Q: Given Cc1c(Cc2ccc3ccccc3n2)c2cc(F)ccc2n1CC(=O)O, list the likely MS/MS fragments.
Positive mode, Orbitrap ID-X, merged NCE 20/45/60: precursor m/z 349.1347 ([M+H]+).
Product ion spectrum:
# ProductMz|norm. int.
142.0652|0.10
148.0556|0.18
160.0757|0.11
162.0713|1.00
178.0664|0.28
206.0614|0.13
349.1344|0.36
